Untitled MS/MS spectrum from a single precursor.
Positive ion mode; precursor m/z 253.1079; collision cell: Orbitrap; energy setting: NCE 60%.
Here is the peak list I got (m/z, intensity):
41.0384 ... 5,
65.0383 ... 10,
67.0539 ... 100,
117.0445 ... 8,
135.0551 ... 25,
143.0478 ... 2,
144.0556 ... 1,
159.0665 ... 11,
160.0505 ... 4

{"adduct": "[M+H]+", "formula": "C14H12N4O", "smiles": "c1c[nH]c2ccnc(-c3noc(C4CC=CC4)n3)c12", "name": "5-(cyclopent-3-en-1-yl)-3-{1H-pyrrolo[3,2-c]pyridin-4-yl}-1,2,4-oxadiazole"}
